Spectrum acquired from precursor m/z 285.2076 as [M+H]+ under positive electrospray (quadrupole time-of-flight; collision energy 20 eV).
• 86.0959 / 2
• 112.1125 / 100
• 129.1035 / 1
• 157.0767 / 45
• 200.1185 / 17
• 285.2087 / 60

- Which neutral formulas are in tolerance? C17H24N4 (+0.8 ppm), C7H22F2N10 (+2.2 ppm), C16H28O4 (+5.5 ppm); 6 CHNOPSFCl formulas within 10 ppm
- Anyone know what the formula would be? C17H24N4
- Precursor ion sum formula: C17H25N4+
- MS2 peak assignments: 200.1185 C12H14N3+, 157.0767 C10H9N2+, 112.1125 C7H14N+
- Characteristic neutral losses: C5H11N (piperidine) to 200.1185
- Groups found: secondary amine, tertiary amine, benzene ring, piperidine, imidazole
- SMILES: c1cn(-c2ccc(CNCCN3CCCCC3)cc2)cn1
